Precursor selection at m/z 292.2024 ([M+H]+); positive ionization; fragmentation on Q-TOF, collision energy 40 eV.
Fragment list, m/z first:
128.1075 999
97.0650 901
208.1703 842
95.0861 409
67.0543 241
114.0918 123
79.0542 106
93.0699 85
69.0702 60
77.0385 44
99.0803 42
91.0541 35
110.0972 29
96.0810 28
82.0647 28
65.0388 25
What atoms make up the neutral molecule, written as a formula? C16H25N3O2. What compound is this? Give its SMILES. Cc1noc(C(NCC2CC=CCC2)C2CCOCC2)n1.
